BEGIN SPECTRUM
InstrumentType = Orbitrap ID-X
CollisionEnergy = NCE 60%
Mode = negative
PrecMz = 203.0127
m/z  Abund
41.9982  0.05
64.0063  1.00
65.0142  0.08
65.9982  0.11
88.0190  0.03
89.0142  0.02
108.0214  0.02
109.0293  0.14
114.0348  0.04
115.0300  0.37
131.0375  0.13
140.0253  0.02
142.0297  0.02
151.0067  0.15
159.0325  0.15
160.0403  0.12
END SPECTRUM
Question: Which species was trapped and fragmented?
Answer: [M-H]-
Question: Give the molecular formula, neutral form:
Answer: C9H5ClN4
Question: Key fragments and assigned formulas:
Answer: 151.0067 C7H4ClN2-; 115.0300 C7H3N2-
Question: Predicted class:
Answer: Phenylhydrazines
Question: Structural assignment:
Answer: N#CC(C#N)=NNc1cccc(Cl)c1
Question: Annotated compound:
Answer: cccp
